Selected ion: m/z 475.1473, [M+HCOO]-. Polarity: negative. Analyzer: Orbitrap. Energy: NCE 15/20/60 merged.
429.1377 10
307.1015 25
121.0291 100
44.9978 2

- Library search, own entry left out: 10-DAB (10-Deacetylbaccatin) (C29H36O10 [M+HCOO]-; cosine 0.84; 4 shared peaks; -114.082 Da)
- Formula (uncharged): C19H26O11
- Major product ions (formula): 429.1377 C19H25O11-; 307.1015 C12H19O9-; 121.0291 C7H5O2-
- SMILES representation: O=C(OCC1OC(OC2COC(CO)C(O)C2O)C(O)C(O)C1O)c1ccccc1
